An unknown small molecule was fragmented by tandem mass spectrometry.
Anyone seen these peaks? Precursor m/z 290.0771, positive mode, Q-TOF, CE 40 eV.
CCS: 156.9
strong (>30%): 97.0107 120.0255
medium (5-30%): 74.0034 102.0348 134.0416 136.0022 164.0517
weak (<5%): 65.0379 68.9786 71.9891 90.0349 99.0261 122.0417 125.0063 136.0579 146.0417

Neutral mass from [M+H]+: 290.0771 - 1.0073 = 289.0698 Da.
Of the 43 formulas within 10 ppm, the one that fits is C11H13F2N3O2S (+0.6 ppm, RDBE 6).
Product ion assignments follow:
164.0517 C6H8F2NO2+, loss of C5H6N2S
134.0416 C5H6F2NO+, loss of C6H8N2OS
122.0417 C4H6F2NO+, loss of C7H8N2OS
120.0255 C4H4F2NO+, loss of C7H10N2OS
102.0348 C4H5FNO+, loss of C7H9FN2OS
The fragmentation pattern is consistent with O=C(c1snnc1C1CC1)N1CCOCC(F)(F)C1, formula C11H13F2N3O2S.
